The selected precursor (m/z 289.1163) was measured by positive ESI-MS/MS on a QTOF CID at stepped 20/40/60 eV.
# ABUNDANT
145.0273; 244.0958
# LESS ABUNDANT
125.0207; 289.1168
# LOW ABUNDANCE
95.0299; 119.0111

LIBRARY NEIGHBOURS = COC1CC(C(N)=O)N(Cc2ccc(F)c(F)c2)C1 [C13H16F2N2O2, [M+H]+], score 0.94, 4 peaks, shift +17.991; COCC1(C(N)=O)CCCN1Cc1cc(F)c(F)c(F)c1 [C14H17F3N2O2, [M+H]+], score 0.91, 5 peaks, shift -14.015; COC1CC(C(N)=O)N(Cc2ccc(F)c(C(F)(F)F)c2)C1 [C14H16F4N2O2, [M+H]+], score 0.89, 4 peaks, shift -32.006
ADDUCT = [M+H]+
NEUTRAL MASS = 288.1086
CANDIDATE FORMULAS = C14H19F2O2P (-0.2 ppm), C13H15F3N2O2 (+1.6 ppm), C9H17N6O3P (-3.3 ppm), C10H17ClN6O2 (-3.9 ppm), C8H18F2N4O3S (+7.8 ppm); 32 CHNOPSFCl formulas within 10 ppm
FORMULA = C13H15F3N2O2
FRAGMENTS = 244.0958 C12H13F3NO+
SMILES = CC1OCCN(Cc2cc(F)c(F)cc2F)C1C(N)=O
